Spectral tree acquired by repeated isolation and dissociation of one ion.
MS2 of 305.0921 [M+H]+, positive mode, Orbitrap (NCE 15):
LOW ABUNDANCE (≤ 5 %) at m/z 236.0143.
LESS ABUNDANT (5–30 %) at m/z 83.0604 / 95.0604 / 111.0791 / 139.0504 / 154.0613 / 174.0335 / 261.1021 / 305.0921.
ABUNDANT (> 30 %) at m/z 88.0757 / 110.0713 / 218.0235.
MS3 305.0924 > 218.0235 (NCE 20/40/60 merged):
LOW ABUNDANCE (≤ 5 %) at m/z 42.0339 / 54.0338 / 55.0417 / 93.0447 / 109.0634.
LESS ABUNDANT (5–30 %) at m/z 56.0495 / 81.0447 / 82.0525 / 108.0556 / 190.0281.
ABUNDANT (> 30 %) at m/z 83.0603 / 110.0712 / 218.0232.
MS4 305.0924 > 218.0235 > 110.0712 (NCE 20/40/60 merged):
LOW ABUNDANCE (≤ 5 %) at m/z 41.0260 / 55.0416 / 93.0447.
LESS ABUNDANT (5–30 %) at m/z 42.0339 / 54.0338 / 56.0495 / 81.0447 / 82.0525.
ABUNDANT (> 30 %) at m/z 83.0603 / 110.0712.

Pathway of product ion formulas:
C10H17N4O5S+ -(C4H9NO)-> C6H8N3O4S+ -(CO4S)-> C5H8N3+
{"formula": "C10H16N4O5S", "smiles": "Cn1nccc1C(NS(=O)(=O)N1CCOCC1)C(=O)O"}
